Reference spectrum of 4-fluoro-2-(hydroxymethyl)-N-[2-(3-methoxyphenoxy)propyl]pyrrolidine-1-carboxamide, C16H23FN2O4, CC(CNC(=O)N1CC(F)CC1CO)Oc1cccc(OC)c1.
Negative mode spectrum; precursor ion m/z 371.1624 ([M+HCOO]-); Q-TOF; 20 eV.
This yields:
>30% at m/z 123.0466; 325.1558 [C16H22FN2O4-].
5-30% at m/z 305.1518.
<5% at m/z 305.1463; 325.0307.
